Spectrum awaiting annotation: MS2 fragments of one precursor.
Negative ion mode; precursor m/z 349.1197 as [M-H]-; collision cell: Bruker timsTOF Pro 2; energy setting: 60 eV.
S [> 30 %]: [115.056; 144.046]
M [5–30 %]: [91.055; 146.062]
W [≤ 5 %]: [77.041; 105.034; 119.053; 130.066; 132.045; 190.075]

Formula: C20H18N2O4
Smiles: O=C(CN1Cc2ccccc2C1=O)NC1CC(C(=O)O)c2ccccc21
Name: 3-[2-(1-oxo-2,3-dihydro-1H-isoindol-2-yl)acetamido]-2,3-dihydro-1H-indene-1-carboxylic acid
